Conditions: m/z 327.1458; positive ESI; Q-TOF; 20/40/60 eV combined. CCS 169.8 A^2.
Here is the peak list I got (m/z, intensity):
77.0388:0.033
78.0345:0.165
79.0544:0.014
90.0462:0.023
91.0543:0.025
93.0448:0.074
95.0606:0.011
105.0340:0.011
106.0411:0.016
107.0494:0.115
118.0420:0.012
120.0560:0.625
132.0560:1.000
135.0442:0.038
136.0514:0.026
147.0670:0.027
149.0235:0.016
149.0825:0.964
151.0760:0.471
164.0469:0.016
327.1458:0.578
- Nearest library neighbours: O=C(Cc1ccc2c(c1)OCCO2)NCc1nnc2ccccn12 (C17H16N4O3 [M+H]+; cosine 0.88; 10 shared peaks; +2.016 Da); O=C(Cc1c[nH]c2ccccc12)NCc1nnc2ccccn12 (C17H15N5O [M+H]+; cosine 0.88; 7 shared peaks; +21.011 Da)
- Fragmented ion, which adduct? [M+H]+
- Identify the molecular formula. C17H18N4O3
- Ion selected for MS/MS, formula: C17H19N4O3+
- Assign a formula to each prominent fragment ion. 151.0760 C9H11O2+, 149.0825 C7H9N4+, 135.0442 C8H7O2+, 132.0560 C7H6N3+, 120.0560 C6H6N3+, 107.0494 C7H7O+, 77.0388 C6H5+
- Any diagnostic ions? 107.0494 = hydroxybenzyl; 91.0543 = benzyl/tropylium; 77.0388 = phenyl
- Structural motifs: amide, methoxy, benzene ring, pyridine
- Deduced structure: COc1ccc(CC(=O)NCc2nnc3ccccn23)cc1OC
